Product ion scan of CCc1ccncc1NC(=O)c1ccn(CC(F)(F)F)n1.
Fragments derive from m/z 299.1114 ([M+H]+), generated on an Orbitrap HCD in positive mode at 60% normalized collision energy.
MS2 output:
81.045 17
104.031 7
109.052 4
121.076 12
122.084 3
124.076 5
131.042 27
134.048 29
149.071 100
151.048 20
177.027 2
195.038 19
281.102 2
